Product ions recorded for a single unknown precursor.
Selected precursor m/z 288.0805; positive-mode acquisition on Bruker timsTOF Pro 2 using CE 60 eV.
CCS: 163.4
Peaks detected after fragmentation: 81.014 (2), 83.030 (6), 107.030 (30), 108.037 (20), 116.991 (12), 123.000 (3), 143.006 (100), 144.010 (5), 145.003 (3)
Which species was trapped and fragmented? [M+H]+. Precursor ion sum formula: C13H16ClFNO3+. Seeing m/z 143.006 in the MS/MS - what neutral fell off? C6H11NO3. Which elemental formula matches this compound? C13H15ClFNO3. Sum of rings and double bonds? 6. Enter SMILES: COC(=O)C1CN(Cc2ccc(Cl)cc2F)CCO1.
